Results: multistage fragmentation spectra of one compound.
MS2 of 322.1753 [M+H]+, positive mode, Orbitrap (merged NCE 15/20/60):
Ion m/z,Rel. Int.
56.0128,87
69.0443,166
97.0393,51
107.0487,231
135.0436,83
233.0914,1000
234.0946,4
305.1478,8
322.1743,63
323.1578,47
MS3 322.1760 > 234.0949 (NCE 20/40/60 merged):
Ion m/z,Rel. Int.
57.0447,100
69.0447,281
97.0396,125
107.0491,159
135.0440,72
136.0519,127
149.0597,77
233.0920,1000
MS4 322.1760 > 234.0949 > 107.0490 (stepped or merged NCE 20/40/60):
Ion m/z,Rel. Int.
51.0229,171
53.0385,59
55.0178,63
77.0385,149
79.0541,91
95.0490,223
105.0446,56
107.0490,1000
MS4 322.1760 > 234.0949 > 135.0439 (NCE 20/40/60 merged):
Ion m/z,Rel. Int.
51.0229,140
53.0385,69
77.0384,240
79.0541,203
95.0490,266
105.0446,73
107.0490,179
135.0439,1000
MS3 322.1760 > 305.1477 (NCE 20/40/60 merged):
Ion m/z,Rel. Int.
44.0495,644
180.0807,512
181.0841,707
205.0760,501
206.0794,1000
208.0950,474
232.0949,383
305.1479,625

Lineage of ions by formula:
C16H24N3O4+ -(H3N)-> C16H21N2O4+
Formula	C16H23N3O4
Smiles	COc1cc(CNC(C)(C)CO)ccc1OCc1nc(C)no1
